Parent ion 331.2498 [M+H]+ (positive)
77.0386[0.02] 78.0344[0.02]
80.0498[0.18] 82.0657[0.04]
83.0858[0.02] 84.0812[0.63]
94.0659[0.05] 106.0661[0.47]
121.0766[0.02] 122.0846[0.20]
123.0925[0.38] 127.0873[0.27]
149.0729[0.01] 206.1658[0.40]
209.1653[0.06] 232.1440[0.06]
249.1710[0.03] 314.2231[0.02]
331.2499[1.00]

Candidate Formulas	C19H30N4O (+1.7 ppm), C9H28F2N10O (+2.9 ppm), C17H35N2O2P (-3.3 ppm); 11 CHNOPSFCl formulas within 10 ppm
Formula	C19H30N4O
Diagnostic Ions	84.0812 = tetrahydropyridinium (piperidine type)
Name	N-cyclohexyl-4-{[1-(pyridin-4-yl)ethyl]amino}piperidine-1-carboxamide
Smiles	CC(NC1CCN(C(=O)NC2CCCCC2)CC1)c1ccncc1
Instrument	Bruker timsTOF Pro 2
Collision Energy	stepped 20/40/60 eV
Ccs	186.0
